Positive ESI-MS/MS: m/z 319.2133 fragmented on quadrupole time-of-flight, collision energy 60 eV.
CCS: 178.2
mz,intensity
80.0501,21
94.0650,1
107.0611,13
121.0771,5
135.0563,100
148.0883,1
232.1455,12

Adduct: [M+H]+
Formula: C17H26N4O2
Smiles: CNc1ccc(C(=O)N2CCCCC2CN2CCOCC2)cn1
